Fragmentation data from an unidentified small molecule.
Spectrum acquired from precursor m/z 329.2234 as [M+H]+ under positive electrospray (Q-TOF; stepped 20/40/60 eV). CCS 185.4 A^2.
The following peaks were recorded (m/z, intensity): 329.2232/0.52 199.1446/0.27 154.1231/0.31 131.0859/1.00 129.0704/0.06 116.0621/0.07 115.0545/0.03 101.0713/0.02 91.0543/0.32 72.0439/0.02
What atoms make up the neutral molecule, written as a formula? C20H28N2O2
Substructures: amide, tertiary amine, benzene ring, morpholine
Identified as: 2-(octahydro-2H-1,4-benzoxazin-4-yl)-N-(1,2,3,4-tetrahydronaphthalen-1-yl)acetamide
Deduced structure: O=C(CN1CCOC2CCCCC21)NC1CCCc2ccccc21
